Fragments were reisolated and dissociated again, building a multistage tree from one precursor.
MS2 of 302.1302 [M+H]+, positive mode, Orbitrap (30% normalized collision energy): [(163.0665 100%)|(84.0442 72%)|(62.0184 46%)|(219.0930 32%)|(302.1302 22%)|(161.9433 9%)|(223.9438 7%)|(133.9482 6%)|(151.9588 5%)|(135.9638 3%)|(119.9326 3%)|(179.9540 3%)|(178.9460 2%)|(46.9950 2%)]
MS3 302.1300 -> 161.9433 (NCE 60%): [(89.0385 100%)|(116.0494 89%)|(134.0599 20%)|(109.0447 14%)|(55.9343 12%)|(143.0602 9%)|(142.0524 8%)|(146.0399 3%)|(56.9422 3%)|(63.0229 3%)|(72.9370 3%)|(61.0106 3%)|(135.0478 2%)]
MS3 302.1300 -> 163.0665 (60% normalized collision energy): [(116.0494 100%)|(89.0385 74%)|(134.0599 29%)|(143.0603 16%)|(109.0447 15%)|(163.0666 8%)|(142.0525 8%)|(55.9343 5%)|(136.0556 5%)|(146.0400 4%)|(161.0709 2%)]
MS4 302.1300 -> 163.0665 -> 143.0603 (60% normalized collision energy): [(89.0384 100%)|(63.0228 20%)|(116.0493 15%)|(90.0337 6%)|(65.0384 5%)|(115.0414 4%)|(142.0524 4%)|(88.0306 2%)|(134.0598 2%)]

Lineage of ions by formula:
C16H17FN3O2+ -(C7H9NO2)-> C9H8FN2+ -(FH)-> C9H7N2+
- Which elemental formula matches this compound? C16H16FN3O2
- Putative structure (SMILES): CC(C(=O)Nc1cnc2c(F)cccc2c1)C1CCC(=O)N1
